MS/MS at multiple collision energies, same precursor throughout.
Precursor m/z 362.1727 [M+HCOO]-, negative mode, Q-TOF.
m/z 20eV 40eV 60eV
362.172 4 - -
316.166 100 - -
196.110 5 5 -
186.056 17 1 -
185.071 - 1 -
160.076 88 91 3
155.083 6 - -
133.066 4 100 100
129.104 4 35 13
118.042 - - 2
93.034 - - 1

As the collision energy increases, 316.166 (C17H22N3O3-) gives way to 133.066 (C9H9O-) as the dominant ion.
Q: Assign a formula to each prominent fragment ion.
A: 316.166 C17H22N3O3-; 186.056 C11H8NO2-; 160.076 C10H10NO-; 133.066 C9H9O-; 129.104 C6H13N2O-
Q: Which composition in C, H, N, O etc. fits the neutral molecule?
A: C17H23N3O3
Q: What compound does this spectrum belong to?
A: 2-methyl-N-[2-({[(3-methyl-1-benzofuran-2-yl)methyl]carbamoyl}amino)ethyl]propanamide
Q: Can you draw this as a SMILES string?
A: Cc1c(CNC(=O)NCCNC(=O)C(C)C)oc2ccccc12
